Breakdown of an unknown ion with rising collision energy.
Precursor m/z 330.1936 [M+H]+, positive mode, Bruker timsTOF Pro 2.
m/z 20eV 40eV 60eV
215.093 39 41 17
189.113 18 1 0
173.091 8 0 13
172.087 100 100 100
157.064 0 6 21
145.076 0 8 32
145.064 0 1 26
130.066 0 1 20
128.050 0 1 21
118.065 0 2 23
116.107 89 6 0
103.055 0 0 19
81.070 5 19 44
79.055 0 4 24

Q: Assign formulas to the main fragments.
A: 215.093 C11H11N4O+; 189.113 C10H13N4+; 172.087 C10H10N3+; 145.076 C9H9N2+; 130.066 C9H8N+; 128.050 C9H6N+; 118.065 C8H8N+; 116.107 C6H14NO+
Q: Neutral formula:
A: C17H23N5O2
Q: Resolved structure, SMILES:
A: CC(NC(=O)NC1(CO)CCCC1)c1cccc(-n2cncn2)c1
